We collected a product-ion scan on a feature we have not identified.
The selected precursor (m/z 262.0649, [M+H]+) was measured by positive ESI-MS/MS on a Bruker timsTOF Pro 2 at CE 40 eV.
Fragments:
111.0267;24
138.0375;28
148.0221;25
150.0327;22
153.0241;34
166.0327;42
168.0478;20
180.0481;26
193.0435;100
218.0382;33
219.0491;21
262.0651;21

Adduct [M+H]+ -> M = 262.0649 - 1.0073 = 261.0576 Da
31 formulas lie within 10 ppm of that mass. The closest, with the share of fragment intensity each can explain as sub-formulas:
C6H10F3N3O5 +1.4 ppm, 86%
C12H11N3O2S +1.6 ppm, 100%
C9H12FN3O3S -2.7 ppm, 91%
Top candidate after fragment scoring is C12H11N3O2S at +1.6 ppm with RDBE 9.
Explaining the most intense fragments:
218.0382 C10H8N3OS+, loss of C2H4O
193.0435 C9H9N2OS+, loss of C3H3NO
Best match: CCc1c(C)sc2nc(-c3ccon3)[nH]c(=O)c12 [C12H11N3O2S]
